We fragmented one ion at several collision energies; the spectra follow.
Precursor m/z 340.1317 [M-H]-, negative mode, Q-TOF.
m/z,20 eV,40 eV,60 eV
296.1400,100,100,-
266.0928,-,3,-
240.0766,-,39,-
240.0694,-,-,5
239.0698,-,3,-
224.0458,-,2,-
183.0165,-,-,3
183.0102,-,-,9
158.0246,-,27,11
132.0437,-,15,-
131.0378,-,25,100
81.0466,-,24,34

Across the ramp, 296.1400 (C17H18N3O2-) is the base peak at the low end and 131.0378 (C8H5NO-) at the high end.
fragments: 296.1400 C17H18N3O2-; 240.0766 C13H10N3O2-; 158.0246 C9H4NO2-; 132.0437 C8H6NO-; 131.0378 C8H5NO-; 81.0466 C4H5N2-
formula: C18H19N3O4
smiles: Cc1nn(C(C)(C)C)cc1C(=O)Nc1ccc2oc(C(=O)O)cc2c1
